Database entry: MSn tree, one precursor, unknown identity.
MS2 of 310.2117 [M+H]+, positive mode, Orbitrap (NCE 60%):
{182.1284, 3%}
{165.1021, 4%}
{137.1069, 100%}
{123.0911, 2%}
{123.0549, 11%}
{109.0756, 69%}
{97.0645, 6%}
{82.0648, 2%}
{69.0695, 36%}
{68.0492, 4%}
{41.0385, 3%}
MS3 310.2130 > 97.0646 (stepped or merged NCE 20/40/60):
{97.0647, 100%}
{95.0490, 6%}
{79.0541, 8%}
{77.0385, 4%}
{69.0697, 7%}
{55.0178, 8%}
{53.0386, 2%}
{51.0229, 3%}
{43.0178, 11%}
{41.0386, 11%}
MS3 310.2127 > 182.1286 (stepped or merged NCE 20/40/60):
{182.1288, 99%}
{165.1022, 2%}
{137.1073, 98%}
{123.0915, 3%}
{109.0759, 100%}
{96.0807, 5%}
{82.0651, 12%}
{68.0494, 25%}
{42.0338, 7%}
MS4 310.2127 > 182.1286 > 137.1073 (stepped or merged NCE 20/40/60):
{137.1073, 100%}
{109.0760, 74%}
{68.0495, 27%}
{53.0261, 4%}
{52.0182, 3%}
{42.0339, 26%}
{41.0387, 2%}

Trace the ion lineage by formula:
C16H28N3O3+ -(C10H19N3O2)-> C6H9O+
C16H28N3O3+ -(C7H12O2)-> C9H16N3O+ -(CH3NO)-> C8H13N2+
1. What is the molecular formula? C16H27N3O3
2. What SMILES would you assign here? c1(CC(=O)NC(C)(C)CCC(=O)OC)c(C)nn(CC)c1C
